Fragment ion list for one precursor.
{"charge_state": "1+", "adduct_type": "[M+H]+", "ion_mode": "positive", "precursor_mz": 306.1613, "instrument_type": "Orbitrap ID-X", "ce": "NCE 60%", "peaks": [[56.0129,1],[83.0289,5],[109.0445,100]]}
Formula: C16H20FN3O2
Smiles: n1c(CC(=O)NCc2ccccc2F)noc1CC(C)CC
